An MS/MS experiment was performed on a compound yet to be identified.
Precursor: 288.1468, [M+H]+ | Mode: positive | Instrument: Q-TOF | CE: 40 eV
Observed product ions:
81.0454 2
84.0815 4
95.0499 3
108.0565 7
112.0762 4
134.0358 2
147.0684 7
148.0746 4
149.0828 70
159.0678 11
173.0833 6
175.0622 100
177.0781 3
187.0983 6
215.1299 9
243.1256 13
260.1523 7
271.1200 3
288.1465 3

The [M+H]+ assignment implies a neutral mass of 288.1468 - 1.0073 = 287.1395 Da.
Got 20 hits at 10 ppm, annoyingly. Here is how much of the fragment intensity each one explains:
C12H22N3O3P -1.2 ppm, 97%
C14H17N5O2 +4.5 ppm, 100%
C14H25NOS2 +6.2 ppm, 82%
C9H18ClN9 +7.5 ppm, 79%
C13H21NO6 +9.2 ppm, 96%
The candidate C14H17N5O2 wins on explained fragment intensity; error +4.5 ppm, RDBE 9.
Major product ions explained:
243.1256 C13H15N4O+, loss of formamide (or NH3 + CO) (CH3NO)
215.1299 C12H15N4+, loss of C2H3NO2
175.0622 C8H7N4O+, loss of C6H11NO
159.0678 C8H7N4+, loss of C6H11NO2
149.0828 C7H9N4+, loss of C7H9NO2
Interpreted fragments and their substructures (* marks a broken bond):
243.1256 *CCCCC(*)C(=O)Nc1ccc2nc(C)nn2c1
175.0622 *C(=O)Nc1ccc2nc(C)nn2c1
149.0828 *Nc1ccc2nc(C)nn2c1
Output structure Cc1nc2ccc(NC(=O)C3CCCCC(=O)N3)cn2n1, formula C14H17N5O2.
